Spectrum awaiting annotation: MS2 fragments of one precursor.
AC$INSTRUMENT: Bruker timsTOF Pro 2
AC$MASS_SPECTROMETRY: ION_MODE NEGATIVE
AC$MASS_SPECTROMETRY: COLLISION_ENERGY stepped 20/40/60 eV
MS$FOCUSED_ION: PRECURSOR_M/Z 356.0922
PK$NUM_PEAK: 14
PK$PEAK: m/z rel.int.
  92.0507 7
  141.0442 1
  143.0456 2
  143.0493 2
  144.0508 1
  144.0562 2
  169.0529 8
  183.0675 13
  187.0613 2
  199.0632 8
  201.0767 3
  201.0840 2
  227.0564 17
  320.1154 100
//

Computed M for [M+Cl]-: 356.0922 - 34.9694 = 321.1228
formula_candidates=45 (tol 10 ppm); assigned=C17H15N5O2; error=+0.7 ppm; rdbe=13
Fragment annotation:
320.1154 C17H14N5O2-, loss of hydrogen chloride (ClH)
227.0564 C11H7N4O2-, loss of C6H8ClN
201.0767 C10H9N4O-, loss of C7H6ClNO
199.0632 C10H7N4O-, loss of C7H8ClNO
183.0675 C10H7N4-, loss of C7H8ClNO2
92.0507 C6H6N-, loss of C11H9ClN4O2
Fragments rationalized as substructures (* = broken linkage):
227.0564 *C(=O)CNC(=O)c1cccc(-c2ncn[nH]2)c1
201.0767 *CNC(=O)c1cccc(-c2ncn[nH]2)c1
199.0632 *CNC(=O)c1cccc(-c2ncn[nH]2)c1
92.0507 *Nc1ccccc1
Annotation: C(NC(=O)c1cccc(-c2ncn[nH]2)c1)C(=O)Nc1ccccc1, C17H15N5O2
